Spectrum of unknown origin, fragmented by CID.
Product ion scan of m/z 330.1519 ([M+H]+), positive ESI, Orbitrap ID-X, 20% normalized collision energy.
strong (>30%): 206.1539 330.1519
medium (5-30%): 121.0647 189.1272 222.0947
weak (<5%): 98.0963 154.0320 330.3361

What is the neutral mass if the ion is [M+H]+? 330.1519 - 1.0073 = 329.1446 Da.
How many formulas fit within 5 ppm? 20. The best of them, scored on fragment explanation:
C19H23NO2S -1.0 ppm, 100%
C16H21F2NO4 +2.3 ppm, 84%
C12H20FN7OS +3.7 ppm, 100%
C16H24FNO3S -4.5 ppm, 100%
Fragment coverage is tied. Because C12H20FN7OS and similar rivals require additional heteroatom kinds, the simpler C19H23NO2S is chosen (-1.0 ppm; RDBE 9).
Peak-by-peak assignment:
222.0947 C12H16NOS+, loss of C7H8O
206.1539 C13H20NO+, loss of C6H4OS
189.1272 C13H17O+, loss of C6H7NOS
154.0320 C7H8NOS+, loss of C12H16O
121.0647 C8H9O+, loss of C11H15NOS
98.0963 C6H12N+, loss of C13H12O2S
Fragment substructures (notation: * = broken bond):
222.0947 *C1CCCCN(C(=O)Cc2ccsc2)C1
206.1539 *N1CCCCC(c2ccc(OC)cc2)C1
189.1272 *CCCCC(C*)c1ccc(OC)cc1
121.0647 *C(*)c1ccc(OC)cc1
All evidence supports C19H23NO2S with the connectivity COc1ccc(C2CCCCN(C(=O)Cc3ccsc3)C2)cc1.
